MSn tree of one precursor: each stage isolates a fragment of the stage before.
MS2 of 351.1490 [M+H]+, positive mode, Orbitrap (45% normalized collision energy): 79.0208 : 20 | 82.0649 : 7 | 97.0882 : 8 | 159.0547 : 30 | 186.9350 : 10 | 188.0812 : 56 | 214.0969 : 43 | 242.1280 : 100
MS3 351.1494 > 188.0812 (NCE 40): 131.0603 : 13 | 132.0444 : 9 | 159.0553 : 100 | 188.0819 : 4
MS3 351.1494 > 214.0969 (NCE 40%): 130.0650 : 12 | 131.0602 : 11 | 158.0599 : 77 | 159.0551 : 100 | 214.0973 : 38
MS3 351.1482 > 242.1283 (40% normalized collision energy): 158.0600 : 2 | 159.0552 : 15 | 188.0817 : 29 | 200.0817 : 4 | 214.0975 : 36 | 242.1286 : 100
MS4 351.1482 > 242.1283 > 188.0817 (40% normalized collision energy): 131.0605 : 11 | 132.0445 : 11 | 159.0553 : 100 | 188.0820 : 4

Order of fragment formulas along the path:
C16H23N4O3S+ -(C6H13NO2S)-> C10H10N3O+
C16H23N4O3S+ -(C4H11NO2S)-> C12H12N3O+
C16H23N4O3S+ -(C2H7NO2S)-> C14H16N3O+ -(C4H6)-> C10H10N3O+
formula: C16H22N4O3S
smiles: O=S(C)(=O)N(C)C1CCCN(c2nc3ccccc3c(=O)n2C)C1
